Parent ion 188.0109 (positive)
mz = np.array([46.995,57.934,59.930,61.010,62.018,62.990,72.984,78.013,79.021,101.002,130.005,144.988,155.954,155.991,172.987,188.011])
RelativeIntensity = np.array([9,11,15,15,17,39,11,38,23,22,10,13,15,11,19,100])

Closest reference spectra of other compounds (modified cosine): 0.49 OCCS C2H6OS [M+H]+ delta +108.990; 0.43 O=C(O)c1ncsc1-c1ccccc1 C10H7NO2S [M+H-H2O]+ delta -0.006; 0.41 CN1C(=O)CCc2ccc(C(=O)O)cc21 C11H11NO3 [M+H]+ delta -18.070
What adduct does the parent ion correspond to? [M+H]+
Which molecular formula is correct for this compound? C7H6ClNO3
Which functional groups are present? carboxylic acid, methoxy, pyridine, aryl chloride
What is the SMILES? COc1nccc(C(=O)O)c1Cl
Proposed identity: 3-Chloro-2-methoxyisonicotinic acid
Instrument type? Orbitrap ID-X
CE: stepped or merged NCE 20/45/60
